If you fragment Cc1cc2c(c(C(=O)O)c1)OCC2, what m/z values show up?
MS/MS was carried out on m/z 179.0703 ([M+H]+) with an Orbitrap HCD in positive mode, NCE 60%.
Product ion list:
HIGH (>30%): 79.054 [C6H7+] 95.049 103.054 [C8H7+] 105.070 [C8H9+]. MID (5-30%): 118.041 [C8H6O+] 161.060 [C10H9O2+].
